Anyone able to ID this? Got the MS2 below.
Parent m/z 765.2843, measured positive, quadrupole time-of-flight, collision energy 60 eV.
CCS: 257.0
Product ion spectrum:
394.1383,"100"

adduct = [2M+Na]+
formula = C19H21N3O5
smiles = Cc1oc(CN(C)C(=O)C2CC(=O)N(Cc3ccccn3)C2)cc1C(=O)O
